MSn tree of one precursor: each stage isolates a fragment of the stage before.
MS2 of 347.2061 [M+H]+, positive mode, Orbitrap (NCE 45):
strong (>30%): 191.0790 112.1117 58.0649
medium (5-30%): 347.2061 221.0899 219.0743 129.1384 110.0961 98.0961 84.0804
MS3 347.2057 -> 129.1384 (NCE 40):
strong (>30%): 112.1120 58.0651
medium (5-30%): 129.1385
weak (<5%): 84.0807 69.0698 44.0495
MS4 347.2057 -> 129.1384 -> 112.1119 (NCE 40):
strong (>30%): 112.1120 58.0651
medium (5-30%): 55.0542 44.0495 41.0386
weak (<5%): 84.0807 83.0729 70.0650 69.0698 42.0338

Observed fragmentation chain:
C16H26F3N4O+ -(C9H9F3N2O)-> C7H17N2+ -(H3N)-> C7H14N+
Formula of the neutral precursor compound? C16H25F3N4O
SMILES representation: Cc1nn(CC(F)(F)F)c(C)c1CC(=O)NCC1CCCN(C)C1
